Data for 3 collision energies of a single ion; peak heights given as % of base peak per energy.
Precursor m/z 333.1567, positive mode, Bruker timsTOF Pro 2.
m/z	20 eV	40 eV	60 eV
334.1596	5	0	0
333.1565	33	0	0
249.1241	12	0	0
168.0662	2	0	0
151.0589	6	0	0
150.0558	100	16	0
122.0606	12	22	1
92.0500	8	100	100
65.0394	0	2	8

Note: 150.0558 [C8H8NO2+] is the top peak at low CE, replaced by 92.0500 [C6H6N+] once the energy is high.
Question: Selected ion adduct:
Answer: [M+H]+
Question: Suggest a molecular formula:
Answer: C16H20N4O4
Question: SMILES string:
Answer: COc1cc(C)cnc1C(=O)N1CC(OC)CC1c1nc(C)no1
